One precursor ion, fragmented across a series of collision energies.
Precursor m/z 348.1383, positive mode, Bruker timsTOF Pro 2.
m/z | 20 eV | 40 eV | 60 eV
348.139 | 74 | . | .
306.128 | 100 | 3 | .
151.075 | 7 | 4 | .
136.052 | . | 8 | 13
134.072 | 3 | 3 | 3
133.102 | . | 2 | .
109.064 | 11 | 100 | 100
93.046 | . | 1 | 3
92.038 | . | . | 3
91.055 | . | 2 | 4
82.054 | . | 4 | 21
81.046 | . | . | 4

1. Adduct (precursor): [M+H]+
2. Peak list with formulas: 306.128 C15H20N3O2S+; 136.052 C6H6N3O+
3. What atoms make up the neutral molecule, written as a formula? C17H21N3O3S
4. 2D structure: CC(=O)Nc1ncccc1NS(=O)(=O)c1ccc(CC(C)C)cc1
